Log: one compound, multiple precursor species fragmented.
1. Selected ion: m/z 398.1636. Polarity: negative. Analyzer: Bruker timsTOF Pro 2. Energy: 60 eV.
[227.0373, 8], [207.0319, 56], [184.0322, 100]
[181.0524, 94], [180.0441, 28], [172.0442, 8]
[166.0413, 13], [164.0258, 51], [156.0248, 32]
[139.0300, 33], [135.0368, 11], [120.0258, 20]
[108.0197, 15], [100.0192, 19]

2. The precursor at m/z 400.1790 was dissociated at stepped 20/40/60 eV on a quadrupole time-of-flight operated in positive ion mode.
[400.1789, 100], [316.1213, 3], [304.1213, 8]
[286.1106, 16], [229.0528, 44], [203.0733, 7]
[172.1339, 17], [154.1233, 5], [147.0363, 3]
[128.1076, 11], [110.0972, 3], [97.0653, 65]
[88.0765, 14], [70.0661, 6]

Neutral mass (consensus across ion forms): 399.1709 from 398.1636 as [M-H]-, 399.1717 from 400.1790 as [M+H]+
Give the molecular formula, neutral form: C20H22FN5O3. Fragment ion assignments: from the [M+H]+ precursor, 286.1106 C14H13FN5O+; 229.0528 C11H6FN4O+; 172.1339 C9H18NO2+; 97.0653 C6H9O+; 88.0765 C4H10NO+. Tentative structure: CC1CN(C(=O)Nc2ccn(-c3ccc(C#N)cc3F)n2)CC2(CCOC2C)O1.
